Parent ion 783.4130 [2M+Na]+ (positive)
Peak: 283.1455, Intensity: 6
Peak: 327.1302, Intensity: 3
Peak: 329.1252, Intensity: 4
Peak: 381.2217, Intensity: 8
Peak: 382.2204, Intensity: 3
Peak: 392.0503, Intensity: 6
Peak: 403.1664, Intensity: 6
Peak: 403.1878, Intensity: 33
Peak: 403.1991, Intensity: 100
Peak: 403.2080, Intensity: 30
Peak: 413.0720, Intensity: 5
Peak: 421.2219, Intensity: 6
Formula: C23H28N2O3
Fragments: 403.1991 C23H28N2NaO3+
Name: 1-{6-[(1-cyclopropyl-2-methoxyethyl)amino]-2,3-dihydro-1H-indol-1-yl}-2-(3-methoxyphenyl)ethan-1-one
Smiles: COCC(Nc1ccc2c(c1)N(C(=O)Cc1cccc(OC)c1)CC2)C1CC1
Instrument: Bruker timsTOF Pro 2
Collision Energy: 40 eV
